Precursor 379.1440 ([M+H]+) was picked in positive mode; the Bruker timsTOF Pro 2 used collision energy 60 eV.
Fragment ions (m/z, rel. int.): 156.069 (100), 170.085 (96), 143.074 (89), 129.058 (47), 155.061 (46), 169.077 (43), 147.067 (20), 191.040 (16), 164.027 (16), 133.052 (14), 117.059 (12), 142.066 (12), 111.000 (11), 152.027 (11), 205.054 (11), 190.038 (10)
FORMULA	C20H19ClN6
NAME	4-[1-(2-chlorophenyl)-7,7-dimethyl-1H,4H,5H,6H,7H,8H-pyrazolo[4,3-c]azepin-5-yl]pyrimidine-2-carbonitrile
SMILES	CC1(C)Cc2c(cnn2-c2ccccc2Cl)CN(c2ccnc(C#N)n2)C1
